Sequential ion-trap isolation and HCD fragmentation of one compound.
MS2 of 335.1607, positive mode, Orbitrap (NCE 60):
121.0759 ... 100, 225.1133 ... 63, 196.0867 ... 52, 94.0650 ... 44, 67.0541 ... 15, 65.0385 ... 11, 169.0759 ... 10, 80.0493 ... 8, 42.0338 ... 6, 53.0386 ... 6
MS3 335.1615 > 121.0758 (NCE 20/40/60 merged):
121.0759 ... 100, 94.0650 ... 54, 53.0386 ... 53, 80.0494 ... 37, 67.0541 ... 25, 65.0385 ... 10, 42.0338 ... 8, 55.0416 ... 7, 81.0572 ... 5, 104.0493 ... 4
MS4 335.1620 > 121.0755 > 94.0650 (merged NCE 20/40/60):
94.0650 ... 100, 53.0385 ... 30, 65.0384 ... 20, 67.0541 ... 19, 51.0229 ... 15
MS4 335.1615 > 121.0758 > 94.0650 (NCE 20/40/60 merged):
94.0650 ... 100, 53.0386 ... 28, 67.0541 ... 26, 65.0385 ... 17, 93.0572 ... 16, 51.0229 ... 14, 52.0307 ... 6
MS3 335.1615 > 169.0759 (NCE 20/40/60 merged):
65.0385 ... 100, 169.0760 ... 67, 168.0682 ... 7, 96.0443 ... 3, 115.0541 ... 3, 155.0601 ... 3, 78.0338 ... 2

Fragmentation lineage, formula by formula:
C18H19N6O+ -(C11H10N4O)-> C7H9N2+ -(CHN)-> C6H8N+
C18H19N6O+ -(C11H10N4O)-> C7H9N2+ -(CHN)-> C6H8N+
- What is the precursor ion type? [M+H]+
- So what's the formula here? C18H18N6O
- Structure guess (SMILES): c1cncc(-c2nc3c(c(NCc4nc(C5CC5)no4)n2)CCC3)c1
